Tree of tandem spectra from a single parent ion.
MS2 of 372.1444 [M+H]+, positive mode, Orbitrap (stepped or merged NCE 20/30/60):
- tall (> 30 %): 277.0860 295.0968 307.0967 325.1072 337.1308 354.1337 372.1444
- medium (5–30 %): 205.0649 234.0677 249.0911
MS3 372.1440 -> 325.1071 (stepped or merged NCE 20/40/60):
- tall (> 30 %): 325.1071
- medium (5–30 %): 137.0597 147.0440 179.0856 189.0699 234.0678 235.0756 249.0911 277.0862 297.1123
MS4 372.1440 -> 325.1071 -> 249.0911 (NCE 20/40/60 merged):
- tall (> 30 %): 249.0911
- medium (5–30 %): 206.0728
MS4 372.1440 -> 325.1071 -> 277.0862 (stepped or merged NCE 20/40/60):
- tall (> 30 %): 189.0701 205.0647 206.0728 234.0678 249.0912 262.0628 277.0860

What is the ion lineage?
C20H22NO6+ -(CH5NO)-> C19H17O5+ -(C2H4O3)-> C17H13O2+
C20H22NO6+ -(CH5NO)-> C19H17O5+ -(CH4O2)-> C18H13O3+
Q: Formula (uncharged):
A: C20H21NO6
Q: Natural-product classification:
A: Alkaloids > Tyrosine alkaloids
Q: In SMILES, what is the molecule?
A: COc1cc2c(cc1O)C1(Cc3ccc4c(c3C1O)OCO4)[N+](C)([O-])CC2
Q: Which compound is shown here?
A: Fumaritine N-oxide
Q: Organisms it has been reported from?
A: Fumaria vaillantii, Fumaria sepium, Fumaria officinalis, Fumaria indica
